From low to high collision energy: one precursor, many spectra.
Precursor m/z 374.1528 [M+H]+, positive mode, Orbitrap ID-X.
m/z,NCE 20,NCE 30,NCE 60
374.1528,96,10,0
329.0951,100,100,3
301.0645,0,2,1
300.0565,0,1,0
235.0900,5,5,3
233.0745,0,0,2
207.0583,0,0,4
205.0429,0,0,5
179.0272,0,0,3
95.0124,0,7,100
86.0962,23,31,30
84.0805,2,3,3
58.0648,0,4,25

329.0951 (C17H17N2O3S+) rules the low-energy spectrum, and 95.0124 (C5H3O2+) rules the high-energy one.
{"fragments": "329.0951 C17H17N2O3S+, 95.0124 C5H3O2+, 86.0962 C5H12N+, 58.0648 C3H8N+", "formula": "C19H23N3O3S", "smiles": "CCOc1cccc2sc(N(CCCN(C)C)C(=O)c3ccco3)nc12"}
